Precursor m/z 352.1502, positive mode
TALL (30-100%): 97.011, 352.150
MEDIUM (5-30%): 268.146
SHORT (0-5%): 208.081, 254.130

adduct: [M+H]+
candidate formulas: C12H25F4N3S2 (+0.9 ppm), C10H22N7O5P (+2.6 ppm), C17H22FN3O2S (+3.6 ppm), C9H18F5N7O2 (-3.7 ppm), C10H23F2N3O8 (-6.8 ppm); 63 CHNOPSFCl formulas within 10 ppm
formula: C17H22FN3O2S
rdbe: 8
smiles: CCc1onc(C)c1C(=O)NCC1CC(F)CN1Cc1cccs1
instrument: Bruker timsTOF Pro 2
collision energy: 20 eV
ccs: 180.4
